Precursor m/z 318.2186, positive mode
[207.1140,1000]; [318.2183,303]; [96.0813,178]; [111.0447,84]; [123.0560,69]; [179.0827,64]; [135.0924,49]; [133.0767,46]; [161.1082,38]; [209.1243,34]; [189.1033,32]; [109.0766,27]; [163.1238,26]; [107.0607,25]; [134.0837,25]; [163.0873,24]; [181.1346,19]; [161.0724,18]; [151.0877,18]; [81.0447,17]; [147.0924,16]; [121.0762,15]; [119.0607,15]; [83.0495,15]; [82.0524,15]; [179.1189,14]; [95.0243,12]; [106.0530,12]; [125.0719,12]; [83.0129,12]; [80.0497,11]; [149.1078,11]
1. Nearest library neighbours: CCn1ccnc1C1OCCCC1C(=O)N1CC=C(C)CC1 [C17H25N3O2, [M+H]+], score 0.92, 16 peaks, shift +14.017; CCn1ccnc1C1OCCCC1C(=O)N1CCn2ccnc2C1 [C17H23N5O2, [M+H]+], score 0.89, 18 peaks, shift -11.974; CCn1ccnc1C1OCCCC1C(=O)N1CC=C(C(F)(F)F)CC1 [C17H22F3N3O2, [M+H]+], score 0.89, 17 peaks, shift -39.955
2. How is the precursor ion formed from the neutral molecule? [M+H]+
3. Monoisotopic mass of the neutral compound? 317.2103
4. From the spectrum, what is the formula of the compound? C18H27N3O2
5. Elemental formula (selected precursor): C18H28N3O2+
6. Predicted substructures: amide, imidazole
7. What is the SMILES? n1ccn(CC)c1C1OCCCC1C(=O)N1CCC(C)=C(C)C1
8. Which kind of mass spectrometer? Bruker timsTOF Pro 2
9. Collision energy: 20/40/60 eV combined
10. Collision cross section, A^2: 176.2
